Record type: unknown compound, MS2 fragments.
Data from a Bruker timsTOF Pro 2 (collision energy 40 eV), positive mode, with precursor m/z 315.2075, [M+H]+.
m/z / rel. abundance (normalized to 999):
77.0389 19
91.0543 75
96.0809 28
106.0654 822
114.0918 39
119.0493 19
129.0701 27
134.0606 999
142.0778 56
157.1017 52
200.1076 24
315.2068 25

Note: [M+H]+ assumed; M = 315.2075 - 1.0073 = 314.2002 Da.
Exam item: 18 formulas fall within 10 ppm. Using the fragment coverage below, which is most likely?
C19H26N2O2 +2.5 ppm, 100%
C14H27ClN6 +5.3 ppm, 91%
C12H23FN8O +7.4 ppm, 96%
C14H24F2N6 -9.0 ppm, 48%
Best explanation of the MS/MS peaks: C19H26N2O2 (+2.5 ppm, RDBE 8).
Going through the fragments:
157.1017 C12H13+, loss of C7H14N2O2
142.0778 C11H10+, loss of C8H17N2O2
134.0606 C8H8NO+, loss of C11H19NO
114.0918 C6H12NO+, loss of C13H15NO
106.0654 C7H8N+, loss of C12H19NO2
91.0543 C7H7+, loss of C12H20N2O2; benzyl/tropylium
Structural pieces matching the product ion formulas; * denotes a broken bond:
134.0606 *Cc1ccc(C(=O)N*)cc1
114.0918 *N1CCC(CO)CC1
91.0543 *Cc1ccc(*)cc1
With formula C19H26N2O2, the structure that explains the spectrum is O=C(NC1CC=CC1)c1ccc(CN2CCC(CO)CC2)cc1.
Isomers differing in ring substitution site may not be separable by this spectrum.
